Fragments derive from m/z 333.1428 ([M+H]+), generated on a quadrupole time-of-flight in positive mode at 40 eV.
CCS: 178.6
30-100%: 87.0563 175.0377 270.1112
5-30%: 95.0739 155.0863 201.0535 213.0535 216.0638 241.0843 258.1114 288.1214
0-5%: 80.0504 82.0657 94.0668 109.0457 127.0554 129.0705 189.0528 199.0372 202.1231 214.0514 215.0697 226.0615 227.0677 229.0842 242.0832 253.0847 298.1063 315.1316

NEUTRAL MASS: 332.1348
PRECURSOR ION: C15H20F3N2O3+
FRAGMENTS: 270.1112 C14H15F3NO+; 175.0377 C8H6F3O+; 87.0563 C3H7N2O+
FORMULA: C15H19F3N2O3
RDBE: 6
GROUPS: amide, alcohol, tertiary amine, benzene ring, piperidine, trifluoromethyl
SMILES: NC(=O)CN1CCC(O)(Cc2ccc(OC(F)(F)F)cc2)CC1
